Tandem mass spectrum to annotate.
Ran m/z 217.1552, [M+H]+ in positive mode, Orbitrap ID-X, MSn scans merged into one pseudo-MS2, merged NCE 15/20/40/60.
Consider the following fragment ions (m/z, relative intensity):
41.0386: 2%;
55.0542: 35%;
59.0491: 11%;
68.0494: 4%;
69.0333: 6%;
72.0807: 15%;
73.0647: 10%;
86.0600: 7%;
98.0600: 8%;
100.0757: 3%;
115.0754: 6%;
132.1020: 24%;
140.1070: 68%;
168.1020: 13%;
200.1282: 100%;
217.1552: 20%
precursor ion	C10H21N2O3+
formula	C10H20N2O3
rdbe	2
groups	ester, amide, methoxy, primary amine
smiles	COC(=O)C(C)(C)CNC(=O)CCCN
